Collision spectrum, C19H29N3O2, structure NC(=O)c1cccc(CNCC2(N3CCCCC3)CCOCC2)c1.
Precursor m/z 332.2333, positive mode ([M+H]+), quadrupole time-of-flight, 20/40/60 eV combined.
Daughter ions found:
* 67.0547 (5) C5H7+
* 77.0389 (7) C6H5+
* 79.0545 (16) C6H7+
* 86.0968 (54) C5H12N+
* 97.0656 (26) C6H9O+
* 106.0658 (23) C7H8N+
* 119.0500 (7) C8H7O+
* 134.0609 (100) C8H8NO+
* 182.1548 (100) C11H20NO+
* 230.1173 (12) C14H16NO2+
* 247.1445 (58) C14H19N2O2+
* 332.2339 (58) C19H30N3O2+
Collision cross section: 175.8
